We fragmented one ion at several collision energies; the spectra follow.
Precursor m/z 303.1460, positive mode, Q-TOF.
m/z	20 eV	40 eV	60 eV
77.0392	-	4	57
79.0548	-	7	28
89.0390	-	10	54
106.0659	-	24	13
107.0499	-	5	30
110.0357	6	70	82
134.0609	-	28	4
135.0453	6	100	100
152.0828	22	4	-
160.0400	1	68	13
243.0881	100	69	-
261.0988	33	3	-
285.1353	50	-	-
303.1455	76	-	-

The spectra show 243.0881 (C12H11N4O2+) as the strongest signal at low energy, with 135.0453 (C8H7O2+) taking its place at high energy.
ADDUCT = [M+H]+
FRAGMENTS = 285.1353 C15H17N4O2+; 261.0988 C12H13N4O3+; 243.0881 C12H11N4O2+; 160.0400 C9H6NO2+; 152.0828 C7H10N3O+; 135.0453 C8H7O2+; 134.0609 C8H8NO+; 110.0357 C4H4N3O+
FORMULA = C15H18N4O3
SMILES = CC(C)n1cc(NC(=O)NCc2cccc(C(=O)O)c2)cn1
